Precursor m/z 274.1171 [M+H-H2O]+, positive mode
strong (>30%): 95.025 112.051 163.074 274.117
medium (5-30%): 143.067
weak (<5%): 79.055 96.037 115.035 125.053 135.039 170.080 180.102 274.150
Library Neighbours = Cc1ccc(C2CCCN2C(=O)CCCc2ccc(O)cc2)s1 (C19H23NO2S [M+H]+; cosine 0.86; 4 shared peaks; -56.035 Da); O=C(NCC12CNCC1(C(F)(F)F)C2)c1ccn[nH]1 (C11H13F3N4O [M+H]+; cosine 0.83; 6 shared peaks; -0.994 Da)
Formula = C12H16F3N3O2
Fragments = 163.074 C8H10F3+, 143.067 C8H9F2+, 112.051 C4H6N3O+, 95.025 C4H3N2O+
Smiles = c1(C(=O)NCC2(O)CCCC(C(F)(F)F)C2)cc[nH]n1
Name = N-{[1-hydroxy-3-(trifluoromethyl)cyclohexyl]methyl}-1H-pyrazole-3-carboxamide
Instrument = Bruker timsTOF Pro 2
Collision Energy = 20 eV
Ccs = 160.0
